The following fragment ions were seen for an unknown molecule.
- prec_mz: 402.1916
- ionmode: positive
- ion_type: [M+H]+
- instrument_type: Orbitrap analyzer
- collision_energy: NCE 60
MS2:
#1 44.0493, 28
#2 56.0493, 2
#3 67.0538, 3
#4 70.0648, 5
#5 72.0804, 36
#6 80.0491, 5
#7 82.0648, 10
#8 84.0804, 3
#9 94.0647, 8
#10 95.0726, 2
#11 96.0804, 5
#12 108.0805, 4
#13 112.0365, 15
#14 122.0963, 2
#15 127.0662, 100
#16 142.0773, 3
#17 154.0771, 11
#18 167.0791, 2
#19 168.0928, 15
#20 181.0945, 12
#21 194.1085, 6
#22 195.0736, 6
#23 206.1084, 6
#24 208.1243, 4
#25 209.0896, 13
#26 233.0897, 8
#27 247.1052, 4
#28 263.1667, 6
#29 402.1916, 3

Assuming [M+H]+, subtracting the adduct gives 402.1916 - 1.0073 = 401.1843 Da for the neutral.
Q: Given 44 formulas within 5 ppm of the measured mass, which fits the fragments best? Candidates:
C20H27ClF3N3 -0.6 ppm, 98%
C18H23F4N5O +1.1 ppm, 100%
C14H25FN9O2P -2.4 ppm, 100%
C16H28FN7S2 +2.9 ppm, 100%
Coverage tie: C18H23F4N5O and C16H28FN7S2. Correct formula C18H23F4N5O, mass error +1.1 ppm, RDBE 8.
Sub-formulas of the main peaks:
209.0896 C8H12F3N2O+, loss of C10H12FN3
181.0945 C7H12F3N2+, loss of C11H12FN3O
168.0928 C8H11FN3+, loss of C10H13F3N2O
127.0662 C6H8FN2+, loss of C12H16F3N3O
112.0365 C3H5F3N+, loss of C15H19FN4O
72.0804 C4H10N+, loss of C14H14F4N4O
44.0493 C2H6N+, loss of C16H18F4N4O
The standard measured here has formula C18H23F4N5O and structure CCc1ncnc(N2CC3CN(C4CCN(CC(F)(F)F)C4=O)CC3C2)c1F.
Can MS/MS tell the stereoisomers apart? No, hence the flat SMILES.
